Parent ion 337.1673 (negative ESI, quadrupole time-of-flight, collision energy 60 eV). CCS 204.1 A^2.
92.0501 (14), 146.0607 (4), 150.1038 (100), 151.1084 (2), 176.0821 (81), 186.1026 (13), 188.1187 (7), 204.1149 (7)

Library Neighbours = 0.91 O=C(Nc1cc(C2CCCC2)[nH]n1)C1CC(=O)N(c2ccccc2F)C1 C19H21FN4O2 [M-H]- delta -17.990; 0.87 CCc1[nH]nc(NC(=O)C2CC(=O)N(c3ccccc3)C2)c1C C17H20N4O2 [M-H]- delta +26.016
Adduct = [M-H]-
Candidate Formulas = C10H24FN8O2P (+0.6 ppm), C19H22N4O2 (+0.9 ppm), C19H27FO2S (+8.9 ppm); 39 CHNOPSFCl formulas within 10 ppm
Formula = C19H22N4O2
Groups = amide; lactam; benzene ring; pyrazole
Name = N-(5-cyclopentyl-1H-pyrazol-3-yl)-5-oxo-1-phenylpyrrolidine-3-carboxamide
Smiles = O=C(Nc1cc(C2CCCC2)[nH]n1)C1CC(=O)N(c2ccccc2)C1
